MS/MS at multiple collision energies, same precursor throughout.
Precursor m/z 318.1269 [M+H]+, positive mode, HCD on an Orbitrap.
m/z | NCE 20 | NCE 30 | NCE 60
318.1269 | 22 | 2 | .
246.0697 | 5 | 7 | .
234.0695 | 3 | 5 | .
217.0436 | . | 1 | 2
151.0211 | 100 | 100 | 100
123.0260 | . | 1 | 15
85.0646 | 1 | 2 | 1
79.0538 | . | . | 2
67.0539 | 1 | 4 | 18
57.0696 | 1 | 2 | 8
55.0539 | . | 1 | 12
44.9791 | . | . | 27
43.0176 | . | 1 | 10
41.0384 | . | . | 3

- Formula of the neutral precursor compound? C16H19N3O2S
- Molecular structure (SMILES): C(=O)(Nc1cnn(C2CCOCC2)c1)c1ccccc1SC
